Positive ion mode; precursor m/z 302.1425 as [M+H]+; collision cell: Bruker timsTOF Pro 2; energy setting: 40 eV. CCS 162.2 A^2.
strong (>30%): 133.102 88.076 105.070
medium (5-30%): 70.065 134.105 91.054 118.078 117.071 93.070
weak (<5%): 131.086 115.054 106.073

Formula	C14H23NO4S
Smiles	Cc1cc(C)c(C)c(S(=O)(=O)N(CCO)CCO)c1C
